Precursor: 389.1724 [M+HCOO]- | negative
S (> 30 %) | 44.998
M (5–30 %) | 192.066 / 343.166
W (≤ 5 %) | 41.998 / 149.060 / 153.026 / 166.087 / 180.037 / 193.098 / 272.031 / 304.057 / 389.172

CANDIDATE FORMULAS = C19H24N2O4 (+1.7 ppm), C20H20N6 (-2.2 ppm), C16H28ClF3O2 (+3.5 ppm); 26 CHNOPSFCl formulas within 5 ppm
FORMULA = C19H24N2O4
PRECURSOR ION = C20H25N2O6-
FRAGMENTS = 343.166 C19H23N2O4-; 192.066 C10H10NO3-
NEUTRAL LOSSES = CH2O2 (formic acid from the adduct) to 343.166
SMILES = c1ccc(OC)cc1C(C)NC(=O)NCC(O)c1cccc(OC)c1
INSTRUMENT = Orbitrap ID-X
COLLISION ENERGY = merged NCE 15/20/60
